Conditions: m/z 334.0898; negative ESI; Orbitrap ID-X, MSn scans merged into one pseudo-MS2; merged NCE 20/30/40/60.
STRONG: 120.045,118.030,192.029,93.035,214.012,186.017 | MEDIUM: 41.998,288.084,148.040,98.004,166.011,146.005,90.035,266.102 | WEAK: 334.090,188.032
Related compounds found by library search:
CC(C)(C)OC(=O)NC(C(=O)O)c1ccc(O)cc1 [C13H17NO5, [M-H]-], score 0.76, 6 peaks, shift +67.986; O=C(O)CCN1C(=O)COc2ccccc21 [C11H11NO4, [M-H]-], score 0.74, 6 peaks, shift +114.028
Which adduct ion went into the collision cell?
[M+HCOO]-
Composition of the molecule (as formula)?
C13H14F3NO3
Which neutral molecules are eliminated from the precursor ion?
CH2O2 (formic acid from the adduct) to 288.084
SMILES:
CC(C)(C)OC(=O)Nc1cc(C=O)cc(C(F)(F)F)c1
